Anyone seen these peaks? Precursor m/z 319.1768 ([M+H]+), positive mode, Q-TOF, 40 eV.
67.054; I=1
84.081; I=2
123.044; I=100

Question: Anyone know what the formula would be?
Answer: C16H22N4O3
Question: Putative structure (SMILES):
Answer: COCc1n[nH]c(C2CCCCN2C(=O)c2c(C)coc2C)n1
